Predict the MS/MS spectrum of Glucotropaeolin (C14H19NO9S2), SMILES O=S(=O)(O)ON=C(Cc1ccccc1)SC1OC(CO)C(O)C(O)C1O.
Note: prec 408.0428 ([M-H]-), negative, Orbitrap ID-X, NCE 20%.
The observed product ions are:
(74.990 5%) = C2H3OS-;(79.957 3%) = O3S-;(95.952 7%) = O4S-;(96.959 57%);(166.032 3%) = C8H8NOS-;(195.032 2%) = C6H11O5S-;(259.012 3%);(408.043 100%) = C14H18NO9S2-
